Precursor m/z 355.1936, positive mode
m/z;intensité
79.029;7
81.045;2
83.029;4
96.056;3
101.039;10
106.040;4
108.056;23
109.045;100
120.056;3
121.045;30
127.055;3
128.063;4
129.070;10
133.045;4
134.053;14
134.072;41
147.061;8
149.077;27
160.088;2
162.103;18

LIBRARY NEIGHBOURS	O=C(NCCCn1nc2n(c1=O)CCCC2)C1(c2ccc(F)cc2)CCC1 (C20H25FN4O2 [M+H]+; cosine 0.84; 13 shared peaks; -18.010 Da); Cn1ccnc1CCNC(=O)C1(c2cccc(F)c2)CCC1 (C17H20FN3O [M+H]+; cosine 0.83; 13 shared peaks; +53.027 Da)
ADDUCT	[M+H]+
NEUTRAL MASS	354.1856
CANDIDATE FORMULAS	C12H25ClF2N8 (+1.3 ppm), C14H31ClN4O2S (+2.0 ppm), C20H23FN4O (+2.1 ppm), C20H31FS2 (+3.4 ppm); 46 CHNOPSFCl formulas within 10 ppm
FORMULA	C20H23FN4O
DIAGNOSTIC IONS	109.045 = fluorobenzyl
SMILES	O=C(NC1CCCN(c2ncccn2)C1)C1(c2cccc(F)c2)CCC1
NAME	1-(3-fluorophenyl)-N-[1-(pyrimidin-2-yl)piperidin-3-yl]cyclobutane-1-carboxamide
INSTRUMENT	Bruker timsTOF Pro 2
COLLISION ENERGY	60 eV
CCS	176.9
